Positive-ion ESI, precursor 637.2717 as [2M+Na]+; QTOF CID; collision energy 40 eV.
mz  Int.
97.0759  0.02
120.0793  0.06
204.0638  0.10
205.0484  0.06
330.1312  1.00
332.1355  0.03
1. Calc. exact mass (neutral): 307.1420
2. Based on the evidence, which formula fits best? C16H21NO5
3. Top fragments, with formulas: 330.1312 C16H21NNaO5+; 205.0484 C11H9O4+; 204.0638 C9H11NNaO3+; 120.0793 C6H11NNa+
4. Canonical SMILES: c1c(OC)cc(OC)cc1C(=O)NC1(C(=O)O)CCCCC1
